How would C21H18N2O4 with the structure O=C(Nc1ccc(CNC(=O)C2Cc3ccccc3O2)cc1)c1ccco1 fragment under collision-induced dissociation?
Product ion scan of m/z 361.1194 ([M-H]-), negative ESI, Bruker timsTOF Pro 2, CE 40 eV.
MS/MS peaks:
Tall (over 30%): 119.051, 144.046, 162.056
Short (up to 5%): 117.034
CCS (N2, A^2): 194.8
